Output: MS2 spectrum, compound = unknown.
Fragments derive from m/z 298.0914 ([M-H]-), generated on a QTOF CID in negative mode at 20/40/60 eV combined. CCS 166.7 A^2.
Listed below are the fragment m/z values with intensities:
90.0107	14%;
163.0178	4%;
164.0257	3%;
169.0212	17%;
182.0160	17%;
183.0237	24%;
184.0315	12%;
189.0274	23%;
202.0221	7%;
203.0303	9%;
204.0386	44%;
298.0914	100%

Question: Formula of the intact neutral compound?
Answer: C15H11F2N5
Question: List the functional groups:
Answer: aniline nitrogen, nitrile, benzene ring, pyridine, pyrazole, aryl fluoride
Question: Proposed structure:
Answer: Cn1cc(CNc2c(C#N)cnc3c(F)cc(F)cc23)cn1
Question: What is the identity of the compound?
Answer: 6,8-difluoro-4-{[(1-methyl-1H-pyrazol-4-yl)methyl]amino}quinoline-3-carbonitrile
